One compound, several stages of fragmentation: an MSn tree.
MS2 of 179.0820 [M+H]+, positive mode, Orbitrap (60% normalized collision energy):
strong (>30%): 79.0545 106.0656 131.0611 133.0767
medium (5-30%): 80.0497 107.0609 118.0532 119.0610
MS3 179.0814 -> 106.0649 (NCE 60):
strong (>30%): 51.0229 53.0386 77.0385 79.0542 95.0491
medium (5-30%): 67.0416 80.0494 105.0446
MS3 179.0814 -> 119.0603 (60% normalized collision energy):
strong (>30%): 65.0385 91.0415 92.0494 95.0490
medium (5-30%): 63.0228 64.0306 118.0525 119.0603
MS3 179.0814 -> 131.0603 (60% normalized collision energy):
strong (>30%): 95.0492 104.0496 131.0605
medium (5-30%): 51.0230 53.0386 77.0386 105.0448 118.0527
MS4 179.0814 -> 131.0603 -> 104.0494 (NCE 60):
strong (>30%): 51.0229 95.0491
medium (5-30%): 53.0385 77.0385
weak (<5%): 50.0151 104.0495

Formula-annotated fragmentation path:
C9H11N2O2+ -(C2H3NO2)-> C7H8N+
C9H11N2O2+ -(C2H4O2)-> C7H7N2+
C9H11N2O2+ -(CH4O2)-> C8H7N2+ -(CHN)-> C7H6N+
FORMULA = C9H10N2O2
SMILES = c12cncnc1CCC(C(=O)O)C2
NAME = 5,6,7,8-tetrahydroquinazoline-6-carboxylic acid
